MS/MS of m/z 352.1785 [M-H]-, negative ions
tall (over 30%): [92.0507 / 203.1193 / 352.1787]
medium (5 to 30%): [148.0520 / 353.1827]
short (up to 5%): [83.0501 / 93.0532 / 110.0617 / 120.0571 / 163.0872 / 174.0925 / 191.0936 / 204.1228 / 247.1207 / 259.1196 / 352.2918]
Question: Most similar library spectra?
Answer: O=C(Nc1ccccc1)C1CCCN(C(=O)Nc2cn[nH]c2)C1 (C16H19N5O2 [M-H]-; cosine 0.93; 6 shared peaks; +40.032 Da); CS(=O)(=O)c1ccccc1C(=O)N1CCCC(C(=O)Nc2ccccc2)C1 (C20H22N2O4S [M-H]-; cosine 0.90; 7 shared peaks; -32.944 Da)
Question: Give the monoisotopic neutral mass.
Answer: 353.1852
Question: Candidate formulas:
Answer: C19H23N5O2 (+1.7 ppm), C15H31NO6S (-4.1 ppm), C12H28FN7S2 (+7.4 ppm), C13H28ClN5O4 (+7.9 ppm), C19H28FNO2S (+9.3 ppm); 35 CHNOPSFCl formulas within 10 ppm
Question: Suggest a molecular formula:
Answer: C19H23N5O2
Question: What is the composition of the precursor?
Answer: C19H22N5O2-
Question: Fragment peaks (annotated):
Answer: 203.1193 C12H15N2O-; 174.0925 C11H12NO-; 148.0520 C7H6N3O-; 110.0617 C6H8NO-; 92.0507 C6H6N-; 83.0501 C5H7O-
Question: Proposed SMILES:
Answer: O=C(Nc1ccccc1)C1CCCN(C(=O)C2CCc3[nH]nnc3C2)C1
Question: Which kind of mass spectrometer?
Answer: Bruker timsTOF Pro 2
Question: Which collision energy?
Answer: 20/40/60 eV combined
Question: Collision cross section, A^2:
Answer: 183.2
